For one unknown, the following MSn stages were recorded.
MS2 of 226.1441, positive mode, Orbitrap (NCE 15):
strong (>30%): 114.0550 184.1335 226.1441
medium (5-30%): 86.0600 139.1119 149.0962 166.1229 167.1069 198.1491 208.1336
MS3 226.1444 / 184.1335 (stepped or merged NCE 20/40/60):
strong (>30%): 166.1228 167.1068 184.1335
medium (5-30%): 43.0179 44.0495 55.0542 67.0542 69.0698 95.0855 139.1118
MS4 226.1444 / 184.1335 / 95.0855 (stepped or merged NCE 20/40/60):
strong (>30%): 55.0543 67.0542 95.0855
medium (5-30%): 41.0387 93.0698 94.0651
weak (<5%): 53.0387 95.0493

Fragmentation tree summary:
C12H20NO3+, minus C2H2O gives C10H18NO2+, minus C3H7NO2 gives C7H11+
Adduct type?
[M+H-H2O]+
Assigned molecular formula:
C12H21NO4
Which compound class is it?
Fatty Acyls / Fatty acids and conjugates
Structure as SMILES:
CC(=O)NC(C)C(=O)CCCCC(C)C(=O)O
